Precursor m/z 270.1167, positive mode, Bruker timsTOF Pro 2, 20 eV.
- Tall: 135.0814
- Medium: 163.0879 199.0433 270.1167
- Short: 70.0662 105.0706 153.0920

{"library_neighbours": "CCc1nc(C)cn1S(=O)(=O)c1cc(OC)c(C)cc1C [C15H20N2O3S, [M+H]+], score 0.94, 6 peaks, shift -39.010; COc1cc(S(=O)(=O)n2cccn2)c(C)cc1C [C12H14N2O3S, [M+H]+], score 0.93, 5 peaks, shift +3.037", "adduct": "[M+H]+", "neutral_mass": "269.1086", "candidate_formulas": "C11H13F2N5O (+2.3 ppm), C13H19NO3S (+3.2 ppm), C9H18F2N3O2P (-3.9 ppm), C10H18ClF2N3O (-4.5 ppm); 16 CHNOPSFCl formulas within 10 ppm", "formula": "C13H19NO3S", "fragments": "199.0433 C9H11O3S+, 135.0814 C9H11O+, 70.0662 C4H8N+", "diagnostic_ions": "70.0662 = pyrrolinium (proline/pyrrolidine immonium)", "smiles": "COc1cc(S(=O)(=O)N2CCCC2)c(C)cc1C"}
